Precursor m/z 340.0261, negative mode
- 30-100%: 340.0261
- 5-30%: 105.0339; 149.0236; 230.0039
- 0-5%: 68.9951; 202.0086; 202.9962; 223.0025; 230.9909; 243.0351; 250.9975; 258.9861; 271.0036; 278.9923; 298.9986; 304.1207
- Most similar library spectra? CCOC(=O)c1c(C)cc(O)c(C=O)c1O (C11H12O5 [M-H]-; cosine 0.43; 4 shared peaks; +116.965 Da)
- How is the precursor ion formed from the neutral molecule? [M-H]-
- what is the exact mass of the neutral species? 341.0333
- Formulas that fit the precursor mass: C15H10F3NO3S (+0.1 ppm), C12H17ClFNO3S2 (+3.3 ppm), C10H5F2N7O5 (+4.0 ppm); 56 CHNOPSFCl formulas within 5 ppm
- What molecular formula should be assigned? C15H10F3NO3S
- Which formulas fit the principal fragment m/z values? 243.0351 C13H9NO2S-; 68.9951 CF3-
- What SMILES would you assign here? Cc1nc(-c2c(C(F)(F)F)oc3cc(O)cc(C)c3c2=O)cs1
- MS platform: Orbitrap ID-X
- Energy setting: merged NCE 20/60
